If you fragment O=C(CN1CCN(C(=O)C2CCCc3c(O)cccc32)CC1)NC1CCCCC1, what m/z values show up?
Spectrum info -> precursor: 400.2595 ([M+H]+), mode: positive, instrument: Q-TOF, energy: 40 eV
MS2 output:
{91.055, 2} = C7H7+
{99.092, 69} = C5H11N2+
{107.049, 2} = C7H7O+
{119.086, 3} = C9H11+
{147.081, 100} = C10H11O+
{218.118, 3} = C13H16NO2+
{226.192, 40} = C12H24N3O+
{273.160, 13} = C16H21N2O2+
CCS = 209.7
